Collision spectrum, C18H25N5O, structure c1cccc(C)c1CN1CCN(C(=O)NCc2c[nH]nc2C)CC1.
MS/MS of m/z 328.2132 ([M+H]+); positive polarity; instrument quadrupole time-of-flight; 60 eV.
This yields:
<m_z>77.039 79.055 83.061 95.061 103.055 105.070</m_z>
<intensity>0.14 0.12 0.03 0.09 0.12 1.00</intensity>
<assignment>"C6H5+" "C6H7+" "C4H7N2+" "C5H7N2+" "C8H7+" "C8H9+"</assignment>
CCS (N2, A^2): 177.9
